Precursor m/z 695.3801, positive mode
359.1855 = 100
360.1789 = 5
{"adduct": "[2M+Na]+", "formula": "C20H24N4O", "instrument": "Bruker timsTOF Pro 2", "collision_energy": "20 eV", "ccs": "282.9"}
